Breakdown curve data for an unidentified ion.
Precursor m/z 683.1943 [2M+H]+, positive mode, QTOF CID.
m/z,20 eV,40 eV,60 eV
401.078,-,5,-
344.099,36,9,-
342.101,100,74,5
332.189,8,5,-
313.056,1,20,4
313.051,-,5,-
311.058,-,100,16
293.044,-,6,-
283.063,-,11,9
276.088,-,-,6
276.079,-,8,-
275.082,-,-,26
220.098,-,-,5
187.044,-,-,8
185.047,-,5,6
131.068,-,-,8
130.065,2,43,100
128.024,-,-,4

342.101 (C18H17ClN3O2+) rules the low-energy spectrum, and 130.065 (C9H8N+) rules the high-energy one.
Question: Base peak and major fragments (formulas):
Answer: 342.101 C18H17ClN3O2+; 311.058 C17H12ClN2O2+; 283.063 C16H12ClN2O+; 130.065 C9H8N+
Question: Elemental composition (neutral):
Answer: C18H16ClN3O2
Question: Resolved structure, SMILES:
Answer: CNC(=O)c1ccc(Cl)c(NC(=O)Cc2c[nH]c3ccccc23)c1
Question: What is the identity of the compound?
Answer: 4-chloro-3-[2-(1H-indol-3-yl)acetamido]-N-methylbenzamide
